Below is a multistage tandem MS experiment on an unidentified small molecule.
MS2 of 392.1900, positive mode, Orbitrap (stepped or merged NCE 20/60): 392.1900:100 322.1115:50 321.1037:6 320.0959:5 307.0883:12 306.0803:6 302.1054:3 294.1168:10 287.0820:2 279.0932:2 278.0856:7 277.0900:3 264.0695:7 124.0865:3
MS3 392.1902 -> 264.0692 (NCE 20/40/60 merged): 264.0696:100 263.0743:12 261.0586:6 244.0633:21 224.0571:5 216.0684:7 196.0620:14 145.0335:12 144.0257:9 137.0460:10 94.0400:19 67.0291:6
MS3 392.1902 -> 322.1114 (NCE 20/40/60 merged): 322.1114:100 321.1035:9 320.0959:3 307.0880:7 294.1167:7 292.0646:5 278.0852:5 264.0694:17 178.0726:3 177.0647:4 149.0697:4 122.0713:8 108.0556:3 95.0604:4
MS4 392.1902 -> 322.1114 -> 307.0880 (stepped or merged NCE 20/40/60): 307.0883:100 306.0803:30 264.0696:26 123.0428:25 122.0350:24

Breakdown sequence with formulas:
C19H24F2N5O2+ -(C8H16O)-> C11H8F2N5O+
C19H24F2N5O2+ -(C5H10)-> C14H14F2N5O2+ -(CH3)-> C13H11F2N5O2+
Precursor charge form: [M+H]+. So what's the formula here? C19H23F2N5O2. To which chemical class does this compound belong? Organoheterocyclic compounds > Pteridines and derivatives. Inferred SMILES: CC(C)CCN1c2nc(Nc3cc(F)c(O)c(F)c3)ncc2N(C)C(=O)C1C. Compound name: BI-D1870.
